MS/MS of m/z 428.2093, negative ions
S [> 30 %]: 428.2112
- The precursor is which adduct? [M-H]-
- Formula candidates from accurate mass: C25H27N5O2 (+0.2 ppm), C14H29F2N7O6 (+4.3 ppm), C21H35NO6S (-4.5 ppm), C18H32FN7S2 (+4.9 ppm); 47 CHNOPSFCl formulas within 5 ppm
- Neutral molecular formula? C25H27N5O2
- Which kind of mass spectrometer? Orbitrap ID-X
- Collision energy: NCE 20%
